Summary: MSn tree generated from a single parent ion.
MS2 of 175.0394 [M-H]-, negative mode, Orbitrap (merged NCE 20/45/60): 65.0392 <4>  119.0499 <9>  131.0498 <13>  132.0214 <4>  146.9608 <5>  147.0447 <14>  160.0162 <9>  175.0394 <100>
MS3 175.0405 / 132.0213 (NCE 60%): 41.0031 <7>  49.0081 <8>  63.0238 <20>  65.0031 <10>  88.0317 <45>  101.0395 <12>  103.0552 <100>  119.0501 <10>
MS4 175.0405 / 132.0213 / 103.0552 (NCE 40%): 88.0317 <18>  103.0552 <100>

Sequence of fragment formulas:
C10H7O3-, minus C2H3O gives C8H4O2-
{"formula": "C10H8O3", "class": "Phenylpropanoids and polyketides > Coumarins and derivatives > Hydroxycoumarins", "name": "6-Hydroxy-4-methylcoumarin", "smiles": "Cc1cc(=O)oc2ccc(O)cc12"}
